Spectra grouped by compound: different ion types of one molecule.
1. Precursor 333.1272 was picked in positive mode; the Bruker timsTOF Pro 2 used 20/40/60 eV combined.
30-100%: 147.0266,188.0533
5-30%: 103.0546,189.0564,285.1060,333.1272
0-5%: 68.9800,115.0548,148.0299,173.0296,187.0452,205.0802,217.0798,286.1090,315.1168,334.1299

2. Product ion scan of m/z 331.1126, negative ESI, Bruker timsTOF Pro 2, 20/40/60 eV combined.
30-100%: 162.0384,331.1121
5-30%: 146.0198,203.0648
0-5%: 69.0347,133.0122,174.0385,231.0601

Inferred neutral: 332.1199 from 333.1272 as [M+H]+, 332.1199 from 331.1126 as [M-H]-
Neutral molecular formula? C17H20N2O3S
Major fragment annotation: from the [M+H]+ precursor, 315.1168 C17H19N2O2S+; 285.1060 C16H17N2OS+; 217.0798 C12H13N2S+; 205.0802 C11H13N2S+; 188.0533 C11H10NS+
Proposed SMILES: Cc1nc(-c2cccc(CNC(=O)C3(O)CCOCC3)c2)cs1
What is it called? 4-hydroxy-N-{[3-(2-methyl-1,3-thiazol-4-yl)phenyl]methyl}oxane-4-carboxamide
